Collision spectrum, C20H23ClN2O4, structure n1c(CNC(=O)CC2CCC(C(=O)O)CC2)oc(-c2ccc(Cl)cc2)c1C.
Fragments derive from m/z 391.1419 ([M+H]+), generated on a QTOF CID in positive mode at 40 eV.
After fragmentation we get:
67.0541  20 = C5H7+ | 81.0700  31 = C6H9+ | 95.0855  507 = C7H11+ | 123.0805  29 = C8H11O+ | 137.0157  999 | 178.0419  21 = C10H9ClN+ | 206.0373  470 = C11H9ClNO+
